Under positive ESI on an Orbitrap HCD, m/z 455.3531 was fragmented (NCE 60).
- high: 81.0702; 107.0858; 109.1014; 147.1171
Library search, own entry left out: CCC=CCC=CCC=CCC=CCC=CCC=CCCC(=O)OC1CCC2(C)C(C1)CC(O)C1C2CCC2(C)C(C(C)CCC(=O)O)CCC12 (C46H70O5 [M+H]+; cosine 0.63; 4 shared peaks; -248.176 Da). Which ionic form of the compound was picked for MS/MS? [M+H-2H2O]+. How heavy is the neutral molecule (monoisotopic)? 490.3658. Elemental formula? C30H50O5. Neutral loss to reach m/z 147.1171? C19H32O3. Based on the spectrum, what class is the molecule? Lipids and lipid-like molecules > Prenol lipids > Terpene glycosides. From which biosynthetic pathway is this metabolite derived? Terpenoids / Triterpenoids / Cycloartane triterpenoids. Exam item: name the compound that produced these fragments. Cycloastragenol. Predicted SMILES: CC1(C)C(O)CCC23CC24CCC2(C)C(C5(C)CCC(C(C)(C)O)O5)C(O)CC2(C)C4CC(O)C13. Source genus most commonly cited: Astragalus.
